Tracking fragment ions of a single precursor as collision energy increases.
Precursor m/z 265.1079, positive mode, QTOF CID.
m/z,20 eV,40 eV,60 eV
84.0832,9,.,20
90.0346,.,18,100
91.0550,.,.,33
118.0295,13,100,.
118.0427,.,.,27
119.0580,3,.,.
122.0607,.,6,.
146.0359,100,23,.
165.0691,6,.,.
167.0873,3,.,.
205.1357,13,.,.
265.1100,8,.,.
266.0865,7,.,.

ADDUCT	[M+H-CH3OH]+
FORMULA	C16H16N4O2
NAME	N-{[2-(methoxymethyl)phenyl]methyl}-1H-1,2,3-benzotriazole-5-carboxamide
SMILES	COCc1ccccc1CNC(=O)c1ccc2[nH]nnc2c1
